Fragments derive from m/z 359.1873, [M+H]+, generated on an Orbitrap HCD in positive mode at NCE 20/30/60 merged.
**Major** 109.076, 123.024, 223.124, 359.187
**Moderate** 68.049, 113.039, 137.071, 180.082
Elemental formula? C19H23FN4O2
Contained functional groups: amide; benzene ring; pyrazole; aryl fluoride
Assigned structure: c1(C)n[nH]c(C)c1CC(=O)N1CCCN(C(=O)c2ccc(F)cc2)CC1
